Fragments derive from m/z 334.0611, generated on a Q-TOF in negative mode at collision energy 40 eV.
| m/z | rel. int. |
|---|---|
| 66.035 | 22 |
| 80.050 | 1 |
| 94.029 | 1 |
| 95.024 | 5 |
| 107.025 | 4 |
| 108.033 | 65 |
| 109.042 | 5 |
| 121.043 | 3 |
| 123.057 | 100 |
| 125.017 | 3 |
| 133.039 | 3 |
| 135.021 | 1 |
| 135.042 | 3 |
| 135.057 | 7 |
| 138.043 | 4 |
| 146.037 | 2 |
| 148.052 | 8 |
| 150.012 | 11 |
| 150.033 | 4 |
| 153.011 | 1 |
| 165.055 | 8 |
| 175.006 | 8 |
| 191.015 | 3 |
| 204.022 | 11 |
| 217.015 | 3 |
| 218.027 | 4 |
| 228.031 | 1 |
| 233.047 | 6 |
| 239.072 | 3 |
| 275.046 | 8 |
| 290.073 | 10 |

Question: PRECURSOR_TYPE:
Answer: [M-H]-
Question: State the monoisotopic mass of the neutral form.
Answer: 335.0673
Question: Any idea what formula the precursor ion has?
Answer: C15H13ClN3O4-
Question: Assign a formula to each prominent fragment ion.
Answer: 290.073 C14H13ClN3O2-; 150.012 C8H5ClN-; 148.052 C7H6N3O-
Question: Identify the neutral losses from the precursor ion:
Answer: CO2 (carbon dioxide) to 290.073
Question: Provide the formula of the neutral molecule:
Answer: C15H14ClN3O4
Question: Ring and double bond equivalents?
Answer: 10
Question: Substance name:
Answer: 2-{N-[(4-chlorophenyl)methyl]-1-(1-methyl-6-oxo-1,6-dihydropyridazin-3-yl)formamido}acetic acid
Question: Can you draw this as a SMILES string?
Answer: Cn1nc(C(=O)N(CC(=O)O)Cc2ccc(Cl)cc2)ccc1=O
